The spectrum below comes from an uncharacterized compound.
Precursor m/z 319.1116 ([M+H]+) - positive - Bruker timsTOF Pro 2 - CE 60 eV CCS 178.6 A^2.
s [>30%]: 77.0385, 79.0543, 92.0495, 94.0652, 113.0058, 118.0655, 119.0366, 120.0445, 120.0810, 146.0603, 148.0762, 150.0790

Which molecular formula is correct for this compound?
C16H18N2O3S
What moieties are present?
amide; thioether; benzene ring; furan
Give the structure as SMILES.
CNC(=O)c1cccc(NC(=O)C(C)Sc2ccoc2C)c1
Known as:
N-methyl-3-{2-[(2-methylfuran-3-yl)sulfanyl]propanamido}benzamide
